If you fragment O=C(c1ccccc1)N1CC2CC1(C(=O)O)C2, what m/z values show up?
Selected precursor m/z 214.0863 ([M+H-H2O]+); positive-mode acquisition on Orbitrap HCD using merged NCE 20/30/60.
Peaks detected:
214.0864  67;
186.0913  5;
145.0647  10;
115.0547  3;
105.0333  100;
95.0494  39;
77.0387  6;
70.0649  23;
53.0387  3;
43.0542  3;
41.0386  8
